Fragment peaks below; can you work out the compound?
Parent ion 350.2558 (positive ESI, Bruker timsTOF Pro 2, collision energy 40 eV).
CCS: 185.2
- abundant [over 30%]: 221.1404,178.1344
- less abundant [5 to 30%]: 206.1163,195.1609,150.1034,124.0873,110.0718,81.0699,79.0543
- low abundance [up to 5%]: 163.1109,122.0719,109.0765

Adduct [M+H]+ -> M = 350.2558 - 1.0073 = 349.2485 Da
A 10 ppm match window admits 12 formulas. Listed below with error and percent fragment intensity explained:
C15H32FN5O3 -1.1 ppm, 44%
C18H31N5O2 +2.1 ppm, 100%
C16H36N3O3P -2.6 ppm, 46%
C16H30F3N5 +9.1 ppm, 56%
C23H31N3 -9.4 ppm, 61%
Result: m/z 221.1404 explained (C11H17N4O+, C18H31N5O2); not explained (C23H31N3).
Most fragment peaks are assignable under C18H31N5O2, so it is kept (+2.1 ppm, RDBE 6).
Going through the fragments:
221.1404 C11H17N4O+, loss of C7H15NO
206.1163 C12H16NO2+, loss of C6H16N4
195.1609 C10H19N4+, loss of C8H13NO2
178.1344 C10H16N3+, loss of C8H16N2O2
150.1034 C8H12N3+, loss of C10H20N2O2
124.0873 C6H10N3+, loss of C12H22N2O2
110.0718 C5H8N3+, loss of C13H24N2O2
81.0699 C6H9+, loss of C12H23N5O2
79.0543 C6H7+, loss of C12H25N5O2
Likely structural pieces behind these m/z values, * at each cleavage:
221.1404 *C(=O)NC1CCCN(c2cc(C)nn2C)C1
195.1609 *NC1CCCN(c2cc(C)nn2C)C1
178.1344 *C1CCCN(c2cc(C)nn2C)C1
110.0718 *N(*)c1cc(C)nn1C
Our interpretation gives 1-[1-(1,3-dimethyl-1H-pyrazol-5-yl)piperidin-3-yl]-3-{[1-(methoxymethyl)cyclobutyl]methyl}urea (C18H31N5O2): n1c(C)cc(N2CCCC(NC(=O)NCC3(COC)CCC3)C2)n1C
